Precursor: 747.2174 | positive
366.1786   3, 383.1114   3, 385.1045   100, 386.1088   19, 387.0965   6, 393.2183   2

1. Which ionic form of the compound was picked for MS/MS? [2M+Na]+
2. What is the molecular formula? C17H19ClN4O3
3. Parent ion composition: C34H38Cl2N8NaO6+
4. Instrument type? Bruker timsTOF Pro 2
5. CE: 60 eV
6. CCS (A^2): 258.9
